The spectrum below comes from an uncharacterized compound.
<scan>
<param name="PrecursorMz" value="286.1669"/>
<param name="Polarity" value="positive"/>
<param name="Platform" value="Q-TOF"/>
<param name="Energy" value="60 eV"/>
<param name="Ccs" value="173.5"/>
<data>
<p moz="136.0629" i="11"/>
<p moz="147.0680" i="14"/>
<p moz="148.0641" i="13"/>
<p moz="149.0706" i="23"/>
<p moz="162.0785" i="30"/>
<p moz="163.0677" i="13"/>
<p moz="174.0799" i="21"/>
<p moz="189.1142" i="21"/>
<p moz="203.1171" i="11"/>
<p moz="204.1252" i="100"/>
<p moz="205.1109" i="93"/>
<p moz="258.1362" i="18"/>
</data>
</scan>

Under [M+H]+, neutral M equals 286.1669 - 1.0073 = 285.1596 Da.
Mass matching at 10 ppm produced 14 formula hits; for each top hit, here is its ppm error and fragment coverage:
C12H20FN5O2 -1.7 ppm, 53%
C15H19N5O +2.3 ppm, 97%
C13H24N3O2P -3.5 ppm, 97%
C10H25FN3O3P -7.5 ppm, 71%
Tied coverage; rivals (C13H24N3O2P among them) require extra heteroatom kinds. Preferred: C15H19N5O, +2.3 ppm, RDBE 9.
Proposed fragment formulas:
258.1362 C13H16N5O+, loss of ethylene (C2H4)
204.1252 C10H14N5+, loss of C5H6O
189.1142 C10H13N4+, loss of C5H7NO
174.0799 C8H8N5+, loss of C7H12O
162.0785 C7H8N5+, loss of C8H12O
148.0641 C6H6N5+, loss of C9H14O
136.0629 C5H6N5+, loss of C10H14O
Thus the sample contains 5-(5-cyclobutyl-1,2,4-oxadiazol-3-yl)-2-cyclopentylpyrimidin-4-amine (C15H19N5O), drawn as Nc1nc(C2CCCC2)ncc1-c1noc(C2CCC2)n1.
